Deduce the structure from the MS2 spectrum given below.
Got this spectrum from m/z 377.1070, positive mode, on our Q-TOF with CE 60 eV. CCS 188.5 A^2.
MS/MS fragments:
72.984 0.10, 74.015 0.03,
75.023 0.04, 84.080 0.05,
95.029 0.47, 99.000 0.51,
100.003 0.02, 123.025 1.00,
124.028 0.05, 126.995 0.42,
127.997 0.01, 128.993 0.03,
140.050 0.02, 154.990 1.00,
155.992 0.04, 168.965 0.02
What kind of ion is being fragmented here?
[M+H]+
Candidate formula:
C19H18ClFN2O3
Give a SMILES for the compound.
O=C(NC1CCN(C(=O)c2cc(Cl)ccc2O)CC1)c1ccc(F)cc1
